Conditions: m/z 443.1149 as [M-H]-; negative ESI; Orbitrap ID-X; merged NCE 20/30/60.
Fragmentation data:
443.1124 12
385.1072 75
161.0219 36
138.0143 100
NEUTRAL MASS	444.1218
PRECURSOR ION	C21H22F3O5S-
FORMULA	C21H23F3O5S
RDBE	9
GROUPS	carboxylic acid, thioether, benzene ring, trifluoromethyl
NAME	Seladelpar
SMILES	CCOC(COc1ccc(C(F)(F)F)cc1)CSc1ccc(OCC(=O)O)c(C)c1
